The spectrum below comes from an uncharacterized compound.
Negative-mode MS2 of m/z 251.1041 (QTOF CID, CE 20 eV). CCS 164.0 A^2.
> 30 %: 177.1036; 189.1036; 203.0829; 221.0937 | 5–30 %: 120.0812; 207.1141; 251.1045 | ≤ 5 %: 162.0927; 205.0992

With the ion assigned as [M-H]-, the free molecule has mass 251.1041 + 1.0073 = 252.1114.
Accurate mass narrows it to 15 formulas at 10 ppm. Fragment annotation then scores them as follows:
C12H16N2O4 +1.5 ppm, 98%
C10H18F2N2OS +2.3 ppm, 37%
C7H17ClN6O2 +4.9 ppm, 31%
C10H13FN6O -8.4 ppm, 44%
Second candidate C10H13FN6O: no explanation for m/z 207.1141. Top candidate C12H16N2O4: C11H15N2O2-.
On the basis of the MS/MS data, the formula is C12H16N2O4 (+1.5 ppm; 6 rings and double bonds).
Working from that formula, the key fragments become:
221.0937 C11H13N2O3-, loss of formaldehyde (CH2O)
207.1141 C11H15N2O2-, loss of carbon dioxide (CO2)
205.0992 C11H13N2O2-, loss of formic acid (or H2O + CO) (CH2O2)
203.0829 C11H11N2O2-, loss of CH4O2
189.1036 C11H13N2O-, loss of CH2O3
177.1036 C10H13N2O-, loss of C2H2O3
120.0812 C8H10N-, loss of C4H5NO4
Identification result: (2S)-2-{[3-(dimethylamino)phenyl]formamido}-3-hydroxypropanoic acid (C12H16N2O4) with SMILES c1c(C(=O)NC(CO)C(=O)O)cccc1N(C)C.
